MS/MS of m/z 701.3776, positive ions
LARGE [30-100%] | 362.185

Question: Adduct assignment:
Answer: [2M+Na]+
Question: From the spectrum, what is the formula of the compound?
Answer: C20H25N3O2
Question: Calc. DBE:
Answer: 10
Question: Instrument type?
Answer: Bruker timsTOF Pro 2
Question: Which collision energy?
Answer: 40 eV
Question: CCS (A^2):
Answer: 257.9
